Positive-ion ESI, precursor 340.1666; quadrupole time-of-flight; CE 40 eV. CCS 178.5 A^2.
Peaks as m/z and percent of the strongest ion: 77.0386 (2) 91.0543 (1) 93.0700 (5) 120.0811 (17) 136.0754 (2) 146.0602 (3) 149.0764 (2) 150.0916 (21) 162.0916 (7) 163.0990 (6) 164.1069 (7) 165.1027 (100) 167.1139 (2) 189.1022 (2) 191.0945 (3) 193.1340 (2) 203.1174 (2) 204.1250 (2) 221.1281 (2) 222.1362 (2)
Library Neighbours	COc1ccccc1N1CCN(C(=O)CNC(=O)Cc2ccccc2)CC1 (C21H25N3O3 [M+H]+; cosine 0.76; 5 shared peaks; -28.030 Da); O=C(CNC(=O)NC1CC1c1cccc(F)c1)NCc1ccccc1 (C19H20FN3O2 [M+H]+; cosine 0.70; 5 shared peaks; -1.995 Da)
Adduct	[M+H]+
Formula	C19H21N3O3
Groups	amide; methoxy; nitrile; benzene ring; pyridine
Smiles	COc1c(C)cnc(CNC(=O)C(C)Oc2ccccc2C#N)c1C
